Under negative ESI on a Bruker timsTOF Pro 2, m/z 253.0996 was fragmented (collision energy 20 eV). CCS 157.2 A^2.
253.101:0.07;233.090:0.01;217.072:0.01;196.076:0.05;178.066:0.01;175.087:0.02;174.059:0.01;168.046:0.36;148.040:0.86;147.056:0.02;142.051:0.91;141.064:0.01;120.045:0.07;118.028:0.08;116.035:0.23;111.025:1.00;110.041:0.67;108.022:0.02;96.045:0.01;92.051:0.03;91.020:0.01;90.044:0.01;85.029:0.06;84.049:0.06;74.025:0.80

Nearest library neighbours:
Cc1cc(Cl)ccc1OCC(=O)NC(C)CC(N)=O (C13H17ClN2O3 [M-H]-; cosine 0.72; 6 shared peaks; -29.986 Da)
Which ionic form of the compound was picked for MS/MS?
[M-H]-
Molecular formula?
C12H15FN2O3
Functional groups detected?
amide; benzene ring; aryl fluoride
Elucidated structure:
CC(CC(N)=O)NC(=O)COc1ccccc1F
